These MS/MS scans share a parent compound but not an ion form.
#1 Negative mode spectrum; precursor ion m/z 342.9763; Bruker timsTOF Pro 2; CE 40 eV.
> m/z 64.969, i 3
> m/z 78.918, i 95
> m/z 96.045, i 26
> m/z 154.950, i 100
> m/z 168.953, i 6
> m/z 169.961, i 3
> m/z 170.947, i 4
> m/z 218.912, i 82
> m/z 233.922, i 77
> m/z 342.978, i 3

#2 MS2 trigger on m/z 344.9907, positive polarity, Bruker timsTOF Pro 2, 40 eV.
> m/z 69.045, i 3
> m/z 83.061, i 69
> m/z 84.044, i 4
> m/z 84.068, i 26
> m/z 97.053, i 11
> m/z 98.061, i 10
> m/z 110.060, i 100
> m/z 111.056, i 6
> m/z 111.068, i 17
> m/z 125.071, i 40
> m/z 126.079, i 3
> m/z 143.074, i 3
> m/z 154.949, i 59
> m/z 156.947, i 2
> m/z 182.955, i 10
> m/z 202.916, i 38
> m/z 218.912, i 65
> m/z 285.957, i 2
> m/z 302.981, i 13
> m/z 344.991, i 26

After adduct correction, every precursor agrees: 343.9836 from 342.9763 as [M-H]-; 343.9834 from 344.9907 as [M+H]+.
{"formula": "C12H13BrN2O3S", "fragments": "from the [M-H]- precursor, 233.922 C6H5BrNO2S-, 218.912 C6H4BrO2S-, 154.950 C6H4Br-, 96.045 C5H6NO-, 78.918 Br-", "smiles": "Cc1nc(C)c(CNS(=O)(=O)c2ccc(Br)cc2)o1"}
